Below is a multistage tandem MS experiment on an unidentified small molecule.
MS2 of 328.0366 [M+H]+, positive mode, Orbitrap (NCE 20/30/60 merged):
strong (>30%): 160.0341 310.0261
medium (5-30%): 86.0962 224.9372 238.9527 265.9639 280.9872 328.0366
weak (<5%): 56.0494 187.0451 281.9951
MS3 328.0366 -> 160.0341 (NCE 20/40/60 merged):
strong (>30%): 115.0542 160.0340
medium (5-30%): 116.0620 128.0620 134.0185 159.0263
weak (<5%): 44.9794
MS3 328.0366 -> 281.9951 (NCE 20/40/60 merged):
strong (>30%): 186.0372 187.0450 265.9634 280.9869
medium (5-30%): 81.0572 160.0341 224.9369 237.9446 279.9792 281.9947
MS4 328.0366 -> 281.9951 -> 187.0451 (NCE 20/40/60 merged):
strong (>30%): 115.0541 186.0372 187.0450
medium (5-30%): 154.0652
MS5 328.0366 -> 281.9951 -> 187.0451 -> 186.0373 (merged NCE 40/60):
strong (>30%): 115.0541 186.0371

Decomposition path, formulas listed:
C14H19BrNOS+ -(C4H11BrNO)-> C10H8S+
C14H19BrNOS+ -(C2H6O)-> C12H13BrNS+
Which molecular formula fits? C14H18BrNOS
Tentative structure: C(C)N(CC)CC(O)c1cc2cc(Br)ccc2s1
